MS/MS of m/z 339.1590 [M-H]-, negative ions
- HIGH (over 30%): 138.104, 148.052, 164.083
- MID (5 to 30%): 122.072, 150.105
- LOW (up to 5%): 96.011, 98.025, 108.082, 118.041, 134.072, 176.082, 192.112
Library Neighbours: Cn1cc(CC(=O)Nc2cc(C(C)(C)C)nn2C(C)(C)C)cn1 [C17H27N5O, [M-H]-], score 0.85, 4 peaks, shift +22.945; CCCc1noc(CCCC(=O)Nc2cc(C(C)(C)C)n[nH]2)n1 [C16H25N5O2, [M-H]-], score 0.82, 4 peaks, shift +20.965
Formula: C17H20N6O2
Fragments: 164.083 C8H10N3O-, 150.105 C8H12N3-, 148.052 C7H6N3O-, 138.104 C7H12N3-, 122.072 C6H8N3-
Smiles: CC(C)(C)c1cc(NC(=O)CCc2nc(-c3cccnc3)no2)[nH]n1
Name: N-(3-tert-butyl-1H-pyrazol-5-yl)-3-[3-(pyridin-3-yl)-1,2,4-oxadiazol-5-yl]propanamide
Instrument: Bruker timsTOF Pro 2
Collision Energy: 60 eV
Ccs: 195.7
